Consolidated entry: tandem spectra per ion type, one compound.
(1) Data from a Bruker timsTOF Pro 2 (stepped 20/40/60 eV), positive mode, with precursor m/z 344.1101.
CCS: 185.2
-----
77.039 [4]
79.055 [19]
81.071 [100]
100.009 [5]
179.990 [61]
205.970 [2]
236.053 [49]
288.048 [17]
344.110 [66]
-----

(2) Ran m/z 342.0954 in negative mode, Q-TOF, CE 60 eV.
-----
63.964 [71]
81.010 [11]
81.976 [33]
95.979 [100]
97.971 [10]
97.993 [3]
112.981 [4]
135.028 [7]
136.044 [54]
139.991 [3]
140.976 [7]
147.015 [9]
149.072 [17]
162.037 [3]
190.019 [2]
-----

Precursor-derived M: 343.1028 from 344.1101 as [M+H]+; 343.1027 from 342.0954 as [M-H]-.
Give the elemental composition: C14H21N3O3S2
Which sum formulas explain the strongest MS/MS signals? from the [M-H]- precursor, 136.044 C4H10NO2S-, 95.979 C3N2S-, 81.976 C3NS-, 63.964 O2S-
Connectivity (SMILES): CC(C)(C)NS(=O)(=O)c1cnc(NC(=O)C2(C)C=CCC2)s1
